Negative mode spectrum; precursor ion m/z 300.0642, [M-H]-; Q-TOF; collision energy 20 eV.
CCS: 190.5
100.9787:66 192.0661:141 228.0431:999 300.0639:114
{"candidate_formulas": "C11H18ClF2NO2S (0.0 ppm), C13H16ClNO5 (-0.7 ppm), C12H16FN3OS2 (-1.3 ppm), C13H12N5O2P (-4.6 ppm); 49 CHNOPSFCl formulas within 10 ppm", "formula": "C13H16ClNO5", "rdbe": "6", "smiles": "O=C(O)CCN(C(=O)c1ccc(Cl)o1)C1CCOCC1", "name": "3-[1-(5-chlorofuran-2-yl)-N-(oxan-4-yl)formamido]propanoic acid"}
